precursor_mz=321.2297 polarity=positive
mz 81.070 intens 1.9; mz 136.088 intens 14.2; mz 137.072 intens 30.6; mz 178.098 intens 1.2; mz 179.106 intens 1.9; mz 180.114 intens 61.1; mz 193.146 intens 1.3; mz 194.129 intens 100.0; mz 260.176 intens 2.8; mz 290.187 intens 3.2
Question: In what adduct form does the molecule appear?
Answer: [M+H]+
Question: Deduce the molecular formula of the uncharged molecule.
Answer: C17H28N4O2
Question: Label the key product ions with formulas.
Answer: 290.187 C16H24N3O2+; 194.129 C10H16N3O+; 180.114 C9H14N3O+; 137.072 C7H9N2O+; 136.088 C7H10N3+
Question: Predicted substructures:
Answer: amide; tertiary amine; pyrazole
Question: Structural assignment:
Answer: CC(C)c1cc(C(=O)N2CCN(C)C3(CCOCC3)CC2)n[nH]1
Question: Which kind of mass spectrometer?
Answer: Bruker timsTOF Pro 2
Question: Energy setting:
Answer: 40 eV
